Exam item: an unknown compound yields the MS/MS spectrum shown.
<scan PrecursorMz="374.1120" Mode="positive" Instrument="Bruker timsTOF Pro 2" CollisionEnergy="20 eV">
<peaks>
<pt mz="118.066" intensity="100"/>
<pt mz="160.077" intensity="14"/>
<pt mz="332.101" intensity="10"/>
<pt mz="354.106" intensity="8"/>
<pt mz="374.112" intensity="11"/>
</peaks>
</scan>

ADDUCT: [M+H]+
NEUTRAL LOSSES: FH (hydrogen fluoride) to 354.106, C2H2O (ketene) to 332.101
FORMULA: C19H14F3N3O2
SMILES: CC(=O)N1c2ccccc2CC1c1nc(C(F)(F)c2ccc(F)cc2)no1
